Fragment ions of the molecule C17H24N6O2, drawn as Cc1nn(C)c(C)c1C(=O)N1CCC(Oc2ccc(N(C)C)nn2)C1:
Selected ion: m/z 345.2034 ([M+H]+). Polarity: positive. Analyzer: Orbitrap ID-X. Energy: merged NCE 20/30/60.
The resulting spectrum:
68.049; 2 [C4H6N+]
96.044; 10 [C5H6NO+]
111.091; 2 [C6H11N2+]
137.071; 100 [C7H9N2O+]
140.082; 6 [C6H10N3O+]
147.080; 3
206.129; 33 [C11H16N3O+]
235.119; 3 [C11H15N4O2+]
345.202; 11 [C17H25N6O2+]
